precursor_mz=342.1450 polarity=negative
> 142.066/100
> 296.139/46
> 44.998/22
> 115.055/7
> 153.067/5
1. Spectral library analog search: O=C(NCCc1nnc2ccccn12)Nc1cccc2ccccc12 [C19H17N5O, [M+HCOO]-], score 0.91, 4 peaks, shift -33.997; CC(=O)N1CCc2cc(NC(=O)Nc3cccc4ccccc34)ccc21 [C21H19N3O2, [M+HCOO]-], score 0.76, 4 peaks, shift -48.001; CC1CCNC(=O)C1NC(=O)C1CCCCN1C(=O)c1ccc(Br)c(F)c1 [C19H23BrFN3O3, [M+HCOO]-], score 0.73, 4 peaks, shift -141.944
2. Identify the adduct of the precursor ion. [M+HCOO]-
3. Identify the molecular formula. C17H19N3O2
4. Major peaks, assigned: 296.139 C17H18N3O2-, 153.067 C7H9N2O2-, 142.066 C10H8N-
5. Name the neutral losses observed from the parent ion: CH2O2 (formic acid from the adduct) to 296.139
6. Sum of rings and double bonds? 10
7. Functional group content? amide; urea; benzene ring; pyrrolidine
8. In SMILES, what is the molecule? O=C(NCC(=O)N1CCCC1)Nc1ccc2ccccc2c1
9. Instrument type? Orbitrap ID-X, MSn scans merged into one pseudo-MS2
10. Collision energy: stepped or merged NCE 15/20/40/60
